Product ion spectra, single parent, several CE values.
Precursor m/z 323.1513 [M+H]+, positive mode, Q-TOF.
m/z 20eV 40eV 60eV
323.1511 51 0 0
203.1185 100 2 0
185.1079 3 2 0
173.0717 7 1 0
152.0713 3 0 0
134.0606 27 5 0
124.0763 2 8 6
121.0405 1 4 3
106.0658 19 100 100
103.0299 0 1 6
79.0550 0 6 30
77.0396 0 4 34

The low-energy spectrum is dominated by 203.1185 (C12H15N2O+), the high-energy spectrum by 106.0658 (C7H8N+).
Which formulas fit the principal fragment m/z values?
203.1185 C12H15N2O+, 134.0606 C8H8NO+, 106.0658 C7H8N+, 77.0396 C6H5+
Formula:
C18H18N4O2
Q: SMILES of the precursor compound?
CCc1ccnc(C(=O)N2CCC(Oc3ccc(C#N)cn3)C2)c1
